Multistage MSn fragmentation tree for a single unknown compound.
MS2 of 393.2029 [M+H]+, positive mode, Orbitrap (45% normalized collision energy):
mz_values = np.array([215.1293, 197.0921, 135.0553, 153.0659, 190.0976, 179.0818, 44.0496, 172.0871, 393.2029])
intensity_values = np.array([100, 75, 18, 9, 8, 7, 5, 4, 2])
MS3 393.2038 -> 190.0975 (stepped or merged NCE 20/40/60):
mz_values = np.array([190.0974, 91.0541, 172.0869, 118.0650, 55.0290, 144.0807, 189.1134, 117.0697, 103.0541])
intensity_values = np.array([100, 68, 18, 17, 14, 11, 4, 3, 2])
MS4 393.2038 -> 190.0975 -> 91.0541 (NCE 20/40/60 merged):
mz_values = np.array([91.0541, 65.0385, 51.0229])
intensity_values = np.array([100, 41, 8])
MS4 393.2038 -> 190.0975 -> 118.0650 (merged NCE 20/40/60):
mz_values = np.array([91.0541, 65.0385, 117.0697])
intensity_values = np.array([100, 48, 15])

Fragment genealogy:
C21H25N6O2+ -(C11H13N3O)-> C10H12N3O+ -(C3H5N3O)-> C7H7+
C21H25N6O2+ -(C11H13N3O)-> C10H12N3O+ -(C2H4N2O)-> C8H8N+
Formula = C21H24N6O2
Smiles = CC1Cc2c(C(=O)N3CCn4c(Cc5ccccc5)nnc4C3)n[nH]c2C(C)O1
